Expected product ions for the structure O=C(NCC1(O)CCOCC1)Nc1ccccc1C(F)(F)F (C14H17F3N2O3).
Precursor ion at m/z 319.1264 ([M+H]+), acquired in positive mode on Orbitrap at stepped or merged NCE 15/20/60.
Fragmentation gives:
-----
319.1246 / 7 C14H18F3N2O3+
301.1157 / 100 C14H16F3N2O2+
271.1052 / 23 C13H14F3N2O+
168.0257 / 6 C8H4F2NO+
114.0912 / 21 C6H12NO+
97.0646 / 50 C6H9O+
96.0805 / 9 C6H10N+
84.0805 / 12 C5H10N+
79.0539 / 12 C6H7+
69.0695 / 14 C5H9+
67.0539 / 15 C5H7+
-----
